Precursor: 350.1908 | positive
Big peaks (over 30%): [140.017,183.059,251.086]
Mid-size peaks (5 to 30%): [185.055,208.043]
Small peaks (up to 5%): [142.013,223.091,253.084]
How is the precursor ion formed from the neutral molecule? [M+H]+. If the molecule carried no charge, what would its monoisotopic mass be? 349.1824. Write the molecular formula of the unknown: C18H27N3O2S. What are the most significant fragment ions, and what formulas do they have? 251.086 C12H15N2O2S+, 208.043 C10H10NO2S+, 183.059 C8H11N2OS+, 140.017 C6H6NOS+. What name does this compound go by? 5-cyclopropaneamido-N-{2-[cyclopropyl(propan-2-yl)amino]ethyl}-3-methylthiophene-2-carboxamide. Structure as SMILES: Cc1cc(NC(=O)C2CC2)sc1C(=O)NCCN(C(C)C)C1CC1. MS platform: Bruker timsTOF Pro 2. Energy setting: 40 eV. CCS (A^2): 190.9.
